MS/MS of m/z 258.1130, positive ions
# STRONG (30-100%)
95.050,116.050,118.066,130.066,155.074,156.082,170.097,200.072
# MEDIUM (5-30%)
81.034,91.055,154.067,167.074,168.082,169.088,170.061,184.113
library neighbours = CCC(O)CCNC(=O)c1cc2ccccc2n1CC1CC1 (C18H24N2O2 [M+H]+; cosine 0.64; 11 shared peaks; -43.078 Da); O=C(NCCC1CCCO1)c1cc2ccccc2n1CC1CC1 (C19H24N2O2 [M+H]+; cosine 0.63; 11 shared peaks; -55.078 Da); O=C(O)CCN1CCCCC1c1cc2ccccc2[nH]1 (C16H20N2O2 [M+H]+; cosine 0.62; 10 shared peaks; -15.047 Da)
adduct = [M+H]+
formula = C15H15NO3
fragments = 200.072 C12H10NO2+; 156.082 C11H10N+; 130.066 C9H8N+; 118.066 C8H8N+; 116.050 C8H6N+
smiles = O=C(O)C1CN(C(=O)C2CC23CC3)c2ccccc21
instrument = Bruker timsTOF Pro 2
collision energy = 40 eV
ccs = 155.3
